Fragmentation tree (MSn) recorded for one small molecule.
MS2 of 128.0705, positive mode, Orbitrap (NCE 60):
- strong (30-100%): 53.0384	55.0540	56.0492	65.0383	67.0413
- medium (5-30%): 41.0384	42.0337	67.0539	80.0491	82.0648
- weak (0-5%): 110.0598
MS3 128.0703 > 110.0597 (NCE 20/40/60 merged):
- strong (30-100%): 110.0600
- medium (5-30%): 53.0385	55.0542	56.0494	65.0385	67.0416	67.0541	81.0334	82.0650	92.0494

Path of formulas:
C6H10NO2+ -(H2O)-> C6H8NO+
{"adduct": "[M+H]+", "formula": "C6H9NO2", "class": "Carboxylic acids and derivatives", "smiles": "O=C(O)C12CC(CN1)C2"}
